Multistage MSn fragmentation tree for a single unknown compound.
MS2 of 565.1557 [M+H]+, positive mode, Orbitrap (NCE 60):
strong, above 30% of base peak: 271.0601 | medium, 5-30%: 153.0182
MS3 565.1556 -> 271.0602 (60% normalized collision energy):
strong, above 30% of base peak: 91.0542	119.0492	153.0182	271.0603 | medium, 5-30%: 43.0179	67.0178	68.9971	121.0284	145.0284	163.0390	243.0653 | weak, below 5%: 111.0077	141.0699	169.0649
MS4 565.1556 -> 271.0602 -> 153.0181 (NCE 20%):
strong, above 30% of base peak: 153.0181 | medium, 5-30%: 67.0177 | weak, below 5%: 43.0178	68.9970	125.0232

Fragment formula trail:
C26H29O14+ -(C11H18O9)-> C15H11O5+ -(C8H6O)-> C7H5O4+
Formula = C26H28O14
Name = apiin
Smiles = O=c1cc(-c2ccc(O)cc2)oc2cc(OC3OC(CO)C(O)C(O)C3OC3OCC(O)(CO)C3O)cc(O)c12
